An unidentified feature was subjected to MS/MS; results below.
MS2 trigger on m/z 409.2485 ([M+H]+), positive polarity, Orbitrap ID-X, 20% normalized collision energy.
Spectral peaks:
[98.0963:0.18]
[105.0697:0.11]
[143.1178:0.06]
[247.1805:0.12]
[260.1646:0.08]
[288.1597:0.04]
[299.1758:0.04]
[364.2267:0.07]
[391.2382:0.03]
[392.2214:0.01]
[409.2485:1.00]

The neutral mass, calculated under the [M+H]+ assumption, is 409.2485 - 1.0073 = 408.2412 Da.
Only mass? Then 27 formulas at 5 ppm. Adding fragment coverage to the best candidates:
C25H32N2O3 -0.2 ppm, 100%
C18H32N8OS -1.8 ppm, 100%
C20H33ClN6O +1.9 ppm, 95%
C19H33N6O2P +2.4 ppm, 95%
C18H29FN8O2 +3.6 ppm, 91%
Fragment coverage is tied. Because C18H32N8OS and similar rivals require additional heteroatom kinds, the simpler C25H32N2O3 is chosen (-0.2 ppm; RDBE 11).
Product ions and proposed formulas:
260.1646 C16H22NO2+, loss of C9H11NO
247.1805 C15H23N2O+, loss of C10H10O2
143.1178 C7H15N2O+, loss of C18H18O2
105.0697 C8H9+, loss of C17H24N2O3
98.0963 C6H12N+, loss of C19H21NO3
Each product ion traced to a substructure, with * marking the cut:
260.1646 *C1(C)CCCN(C(=O)CCc2ccc(OC)cc2)C1
247.1805 *N1CCCC(C)(C(=O)NCc2ccccc2C)C1
143.1178 *NC(=O)C1(C)CCCN(*)C1
105.0697 *Cc1ccccc1C
Taken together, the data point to 1-[3-(4-METHOXYPHENYL)PROPANOYL]-3-METHYL-N-[(2-METHYLPHENYL)METHYL]PIPERIDINE-3-CARBOXAMIDE (C25H32N2O3; c1(CCC(=O)N2CCCC(C)(C(=O)NCc3ccccc3C)C2)ccc(OC)cc1).
